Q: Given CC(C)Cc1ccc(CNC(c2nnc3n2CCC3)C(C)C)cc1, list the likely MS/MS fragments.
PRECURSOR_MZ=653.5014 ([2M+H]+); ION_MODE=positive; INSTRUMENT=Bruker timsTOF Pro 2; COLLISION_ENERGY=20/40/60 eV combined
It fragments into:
[
105.071 | 2 [C8H9+],
110.072 | 44 [C5H8N3+],
147.118 | 60 [C11H15+],
218.191 | 97 [C15H24N+],
327.255 | 100 [C20H31N4+]
]
